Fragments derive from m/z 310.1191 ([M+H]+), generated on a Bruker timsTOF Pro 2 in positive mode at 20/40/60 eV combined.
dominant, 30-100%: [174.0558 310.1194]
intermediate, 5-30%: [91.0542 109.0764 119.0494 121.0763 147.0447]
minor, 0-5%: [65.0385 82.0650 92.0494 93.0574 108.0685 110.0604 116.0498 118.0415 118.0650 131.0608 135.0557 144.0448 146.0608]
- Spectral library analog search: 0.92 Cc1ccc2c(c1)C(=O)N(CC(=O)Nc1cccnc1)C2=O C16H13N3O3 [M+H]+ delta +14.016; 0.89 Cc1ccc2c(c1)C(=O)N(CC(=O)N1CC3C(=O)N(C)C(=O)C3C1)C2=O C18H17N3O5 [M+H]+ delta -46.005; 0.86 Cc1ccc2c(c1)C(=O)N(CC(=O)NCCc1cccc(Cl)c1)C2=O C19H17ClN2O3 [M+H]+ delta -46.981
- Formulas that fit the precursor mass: C10H21ClN5O2P (-1.0 ppm), C17H15N3O3 (+1.6 ppm), C14H22ClF2NS (-3.7 ppm), C10H12FN9O2 (+6.5 ppm), C12H21F2N3S2 (-8.6 ppm); 40 CHNOPSFCl formulas within 10 ppm
- Composition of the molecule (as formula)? C17H15N3O3
- Assign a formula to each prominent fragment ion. 174.0558 C10H8NO2+, 147.0447 C9H7O2+, 109.0764 C6H9N2+
- Unsaturation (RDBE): 12
- Structure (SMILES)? c1nccc(C)c1NC(=O)CN1C(=O)c2ccc(C)cc2C1=O
